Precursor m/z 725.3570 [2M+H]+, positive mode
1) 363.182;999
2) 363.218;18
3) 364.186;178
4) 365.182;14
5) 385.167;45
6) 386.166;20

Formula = C21H22N4O2
Fragments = 363.182 C21H23N4O2+
Instrument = Bruker timsTOF Pro 2
Collision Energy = 20 eV
Ccs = 250.3
